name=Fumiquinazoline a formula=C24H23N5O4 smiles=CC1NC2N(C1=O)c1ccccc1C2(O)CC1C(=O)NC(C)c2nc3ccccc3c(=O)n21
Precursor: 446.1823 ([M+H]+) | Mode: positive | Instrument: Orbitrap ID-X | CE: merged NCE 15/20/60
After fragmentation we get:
171.0918 100
199.0867 82
428.1719 50
230.0928 47
144.0809 16
154.0652 11
188.0821 8
130.0651 6
